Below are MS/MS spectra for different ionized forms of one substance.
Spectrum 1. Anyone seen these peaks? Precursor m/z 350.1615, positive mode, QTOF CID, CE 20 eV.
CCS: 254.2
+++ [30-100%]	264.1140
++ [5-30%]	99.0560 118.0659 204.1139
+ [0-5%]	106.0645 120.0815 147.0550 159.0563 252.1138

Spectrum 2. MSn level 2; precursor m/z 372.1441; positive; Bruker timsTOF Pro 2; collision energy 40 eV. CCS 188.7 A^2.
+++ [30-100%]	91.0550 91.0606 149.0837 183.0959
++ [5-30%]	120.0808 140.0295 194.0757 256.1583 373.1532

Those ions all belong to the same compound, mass 349.1542 from 350.1615 as [M+H]+; 349.1549 from 372.1441 as [M+Na]+.
1. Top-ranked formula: C19H19N5O2
2. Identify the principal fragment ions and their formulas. from the [M+H]+ precursor, 264.1140 C16H14N3O+, 204.1139 C11H14N3O+, 120.0815 C8H10N+, 118.0659 C8H8N+, 99.0560 C4H7N2O+
3. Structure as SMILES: O=C1NCCN1Cc1ccccc1NCc1nnc(-c2ccccc2)o1
